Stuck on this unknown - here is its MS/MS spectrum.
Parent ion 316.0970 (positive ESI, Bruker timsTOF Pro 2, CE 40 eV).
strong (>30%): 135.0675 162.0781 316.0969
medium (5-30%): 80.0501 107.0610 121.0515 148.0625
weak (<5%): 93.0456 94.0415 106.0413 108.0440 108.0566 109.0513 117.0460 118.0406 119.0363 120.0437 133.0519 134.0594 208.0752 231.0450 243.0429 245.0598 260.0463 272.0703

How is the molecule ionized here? [M+H]+
Mass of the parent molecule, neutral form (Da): 315.0887
Can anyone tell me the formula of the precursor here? C15H15ClN5O+
Interpreted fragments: 272.0703 C13H11ClN5+, 162.0781 C7H8N5+, 148.0625 C6H6N5+, 121.0515 C5H5N4+
Suggest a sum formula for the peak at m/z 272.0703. C13H11ClN5+
Precursor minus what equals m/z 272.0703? C2H4O
Write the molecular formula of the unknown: C15H14ClN5O
Give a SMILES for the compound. Clc1ccc(C2CN(c3ncnc4[nH]ncc34)CCO2)cc1
